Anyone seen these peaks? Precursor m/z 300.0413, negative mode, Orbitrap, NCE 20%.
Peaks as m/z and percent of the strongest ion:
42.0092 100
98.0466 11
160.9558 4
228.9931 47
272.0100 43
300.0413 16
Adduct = [M-H]-
Neutral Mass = 301.0497
Precursor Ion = C11H12Cl2N5O-
Fragments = 272.0100 C9H8Cl2N5O-, 98.0466 C2H4N5-
Neutral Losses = C2H4 (ethylene) to 272.0100
Formula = C11H13Cl2N5O
Rdbe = 7
Groups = benzene ring; aryl chloride
Smiles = CCOc1c(Cl)cc(Cl)cc1CNc1nnnn1C
